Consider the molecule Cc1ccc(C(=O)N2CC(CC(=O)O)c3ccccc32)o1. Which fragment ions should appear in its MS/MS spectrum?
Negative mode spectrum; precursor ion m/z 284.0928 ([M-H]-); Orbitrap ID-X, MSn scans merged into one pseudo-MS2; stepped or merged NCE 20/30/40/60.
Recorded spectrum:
strong (>30%): 240.1026 81.0345 116.0505 284.0924 158.0610
medium (5-30%): 123.0448 41.0031 130.0662
weak (<5%): 80.0267 132.0819 198.0922 41.9983
